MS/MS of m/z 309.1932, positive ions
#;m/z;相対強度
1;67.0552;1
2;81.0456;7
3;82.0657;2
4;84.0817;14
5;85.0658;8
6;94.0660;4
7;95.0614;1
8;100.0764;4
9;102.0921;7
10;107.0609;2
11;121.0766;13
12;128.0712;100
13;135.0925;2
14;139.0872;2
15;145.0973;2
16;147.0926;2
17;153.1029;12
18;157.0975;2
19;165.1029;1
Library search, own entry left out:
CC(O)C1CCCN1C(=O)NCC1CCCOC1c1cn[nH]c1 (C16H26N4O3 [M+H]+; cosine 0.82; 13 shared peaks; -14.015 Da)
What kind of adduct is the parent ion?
[M+H]+
Which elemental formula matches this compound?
C15H24N4O3
Formula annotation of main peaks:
153.1029 C8H13N2O+; 128.0712 C6H10NO2+; 121.0766 C7H9N2+; 102.0921 C5H12NO+; 94.0660 C6H8N+; 85.0658 C5H9O+; 84.0817 C5H10N+; 81.0456 C4H5N2+
Substructures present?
alcohol; urea; pyrrolidine; pyrazole
Name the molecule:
(2R)-2-(hydroxymethyl)-N-{[(2RS,3SR)-2-(1H-pyrazol-4-yl)oxan-3-yl]methyl}pyrrolidine-1-carboxamide
Suggested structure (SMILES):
O=C(NCC1CCCOC1c1cn[nH]c1)N1CCCC1CO
MS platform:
Bruker timsTOF Pro 2
Which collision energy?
40 eV
Collision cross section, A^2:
172.4
